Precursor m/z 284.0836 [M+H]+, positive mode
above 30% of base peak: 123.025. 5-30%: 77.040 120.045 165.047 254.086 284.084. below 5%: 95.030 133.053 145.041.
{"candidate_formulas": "C9H18ClN3O3S (+2.1 ppm), C15H10FN3O2 (+2.2 ppm), C7H15ClFN7S (-6.7 ppm), C9H15ClFN3O4 (+9.9 ppm); 34 CHNOPSFCl formulas within 10 ppm", "formula": "C15H10FN3O2", "precursor_ion": "C15H11FN3O2+", "smiles": "O=C(Nc1nonc1-c1ccccc1)c1ccccc1F", "instrument": "Bruker timsTOF Pro 2", "collision_energy": "20 eV", "ccs": "157.1"}
